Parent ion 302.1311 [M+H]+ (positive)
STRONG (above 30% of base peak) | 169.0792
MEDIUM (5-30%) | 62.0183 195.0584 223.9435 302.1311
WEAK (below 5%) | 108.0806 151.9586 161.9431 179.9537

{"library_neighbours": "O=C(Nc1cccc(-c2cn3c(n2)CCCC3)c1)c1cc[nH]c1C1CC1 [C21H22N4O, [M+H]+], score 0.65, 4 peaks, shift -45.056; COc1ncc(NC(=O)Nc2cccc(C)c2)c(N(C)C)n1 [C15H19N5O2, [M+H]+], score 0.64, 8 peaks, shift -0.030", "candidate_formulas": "C13H17F2N3O3 (+0.1 ppm), C11H19F4N3S (+0.8 ppm), C18H20ClNO (+1.6 ppm), C16H19N3OS (-3.5 ppm); 17 CHNOPSFCl formulas within 5 ppm", "formula": "C16H19N3OS", "precursor_ion": "C16H20N3OS+", "smiles": "c1(NC(=O)Nc2nc3c(s2)CC(C)CC3)ccc(C)cc1", "name": "1-(4-methylphenyl)-3-(6-methyl-4,5,6,7-tetrahydro-1,3-benzothiazol-2-yl)urea", "instrument": "Orbitrap ID-X", "collision_energy": "NCE 30%"}
